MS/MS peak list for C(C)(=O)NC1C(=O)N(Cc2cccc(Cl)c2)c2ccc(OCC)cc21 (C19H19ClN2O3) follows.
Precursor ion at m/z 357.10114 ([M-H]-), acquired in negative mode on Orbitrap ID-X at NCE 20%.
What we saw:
203.04475 = 5%
232.08357 = 5%
328.06039 = 26%
357.09949 = 100%
